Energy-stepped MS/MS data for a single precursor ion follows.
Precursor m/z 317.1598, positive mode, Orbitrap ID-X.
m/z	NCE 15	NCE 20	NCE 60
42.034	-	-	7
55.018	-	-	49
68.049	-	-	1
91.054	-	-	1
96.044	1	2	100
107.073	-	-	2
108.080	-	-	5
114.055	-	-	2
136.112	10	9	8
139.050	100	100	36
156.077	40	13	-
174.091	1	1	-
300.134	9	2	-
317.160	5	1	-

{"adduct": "[M+H]+", "formula": "C16H20N4O3", "smiles": "CCc1ccc(NC(=O)NCc2cn(C)c(=O)[nH]c2=O)cc1C"}
